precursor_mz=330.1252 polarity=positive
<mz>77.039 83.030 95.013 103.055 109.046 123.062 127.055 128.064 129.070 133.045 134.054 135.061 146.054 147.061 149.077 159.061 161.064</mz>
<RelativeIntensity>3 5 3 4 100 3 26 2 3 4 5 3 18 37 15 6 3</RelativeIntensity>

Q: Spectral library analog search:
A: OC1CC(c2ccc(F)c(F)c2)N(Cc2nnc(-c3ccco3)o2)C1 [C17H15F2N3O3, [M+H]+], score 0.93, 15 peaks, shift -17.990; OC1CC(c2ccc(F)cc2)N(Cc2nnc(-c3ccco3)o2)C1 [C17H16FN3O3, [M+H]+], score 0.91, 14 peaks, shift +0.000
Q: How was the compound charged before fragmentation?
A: [M+H]+
Q: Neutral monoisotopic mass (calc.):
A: 329.1176
Q: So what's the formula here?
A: C17H16FN3O3
Q: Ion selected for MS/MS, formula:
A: C17H17FN3O3+
Q: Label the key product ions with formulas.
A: 161.064 C10H8FN+; 159.061 C11H8F+; 149.077 C10H10F+; 147.061 C10H8F+; 133.045 C9H6F+; 129.070 C10H9+; 109.046 C7H6F+
Q: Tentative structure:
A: OC1CC(c2cccc(F)c2)N(Cc2nnc(-c3ccco3)o2)C1
Q: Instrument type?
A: Bruker timsTOF Pro 2
Q: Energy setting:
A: 60 eV
Q: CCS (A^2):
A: 178.3
